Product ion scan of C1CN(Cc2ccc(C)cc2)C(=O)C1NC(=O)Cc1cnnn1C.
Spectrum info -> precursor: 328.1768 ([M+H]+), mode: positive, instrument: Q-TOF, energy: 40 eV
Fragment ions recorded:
68.050 ... 2% C4H6N+, 77.039 ... 4% C6H5+, 79.055 ... 5% C6H7+, 96.045 ... 7% C5H6NO+, 103.055 ... 4% C8H7+, 105.070 ... 100% C8H9+, 124.051 ... 29% C5H6N3O+, 139.087 ... 19% C7H11N2O+
CCS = 184.0
